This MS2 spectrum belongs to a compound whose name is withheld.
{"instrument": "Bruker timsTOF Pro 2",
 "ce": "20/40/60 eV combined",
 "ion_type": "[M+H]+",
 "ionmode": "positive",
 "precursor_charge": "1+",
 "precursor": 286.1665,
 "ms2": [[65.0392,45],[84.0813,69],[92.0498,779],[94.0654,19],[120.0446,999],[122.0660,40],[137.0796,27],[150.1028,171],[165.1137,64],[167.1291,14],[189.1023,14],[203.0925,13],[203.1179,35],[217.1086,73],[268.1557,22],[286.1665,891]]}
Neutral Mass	285.1590
Precursor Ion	C15H20N5O+
Diagnostic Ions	84.0813 = tetrahydropyridinium (piperidine type)
Formula	C15H19N5O
Rdbe	9
Smiles	Cc1ccc(C(=O)N2CCCCC2c2n[nH]c(C)n2)cn1
Name	2-methyl-5-[2-(5-methyl-1H-1,2,4-triazol-3-yl)piperidine-1-carbonyl]pyridine
